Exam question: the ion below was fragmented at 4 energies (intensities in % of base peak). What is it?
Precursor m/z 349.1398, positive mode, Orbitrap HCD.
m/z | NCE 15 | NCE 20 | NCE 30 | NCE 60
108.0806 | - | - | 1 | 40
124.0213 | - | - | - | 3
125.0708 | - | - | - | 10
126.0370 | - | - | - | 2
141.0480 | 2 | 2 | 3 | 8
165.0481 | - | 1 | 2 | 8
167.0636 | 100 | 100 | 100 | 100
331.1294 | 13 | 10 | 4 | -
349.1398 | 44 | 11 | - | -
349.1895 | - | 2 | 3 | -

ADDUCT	[M+H]+
FORMULA	C18H24N2OS2
SMILES	Cc1cc(C)nc(SCC[S+]([O-])c2ccc(C(C)(C)C)cc2)n1
